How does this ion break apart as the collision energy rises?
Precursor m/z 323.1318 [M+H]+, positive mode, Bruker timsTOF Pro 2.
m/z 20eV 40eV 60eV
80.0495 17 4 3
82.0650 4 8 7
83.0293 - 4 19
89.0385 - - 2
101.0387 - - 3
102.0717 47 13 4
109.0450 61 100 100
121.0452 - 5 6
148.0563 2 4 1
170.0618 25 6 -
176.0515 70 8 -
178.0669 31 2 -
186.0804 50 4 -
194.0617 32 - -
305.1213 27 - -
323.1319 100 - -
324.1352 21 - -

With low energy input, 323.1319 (C15H17F2N4O2+) is the prominent product ion; with high energy input, 109.0450 (C7H6F+) is.
Fragments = 305.1213 C15H15F2N4O+; 109.0450 C7H6F+; 102.0717 C5H9FN+; 83.0293 C5H4F+; 80.0495 C5H6N+
Formula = C15H16F2N4O2
Name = [(2S,4S)-4-fluoro-1-{1-[(3-fluorophenyl)methyl]-1H-1,2,3-triazole-4-carbonyl}pyrrolidin-2-yl]methanol
Smiles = FC1CC(CO)N(C(=O)c2cn(Cc3cccc(F)c3)nn2)C1
